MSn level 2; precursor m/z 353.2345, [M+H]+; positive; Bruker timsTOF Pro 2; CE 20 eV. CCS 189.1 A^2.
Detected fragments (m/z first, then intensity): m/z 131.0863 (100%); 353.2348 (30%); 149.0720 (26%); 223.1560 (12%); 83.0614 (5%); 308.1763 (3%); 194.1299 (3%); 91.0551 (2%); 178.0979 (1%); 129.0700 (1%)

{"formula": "C21H28N4O", "smiles": "C1(c2nccn2C)C(CNCC(C)=Cc2ccccc2)CC(=O)N1CC"}
